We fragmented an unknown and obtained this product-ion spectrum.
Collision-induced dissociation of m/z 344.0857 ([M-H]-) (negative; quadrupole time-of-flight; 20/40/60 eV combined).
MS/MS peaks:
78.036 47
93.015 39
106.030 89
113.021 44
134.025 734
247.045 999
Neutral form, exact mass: 345.0925. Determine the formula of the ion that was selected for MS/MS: C17H12F2N3O3-. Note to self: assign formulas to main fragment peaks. 247.045 C13H7F2NO2-; 134.025 C7H4NO2-; 106.030 C6H4NO-. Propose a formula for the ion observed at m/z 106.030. C6H4NO-. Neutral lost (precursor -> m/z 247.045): C4H5N2O. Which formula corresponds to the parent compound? C17H13F2N3O3. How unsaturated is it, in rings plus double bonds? 12. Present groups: amide, benzene ring, aryl fluoride. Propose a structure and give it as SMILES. c1(C)noc(COc2ccc(NC(=O)c3cc(F)ccc3F)cc2)n1.
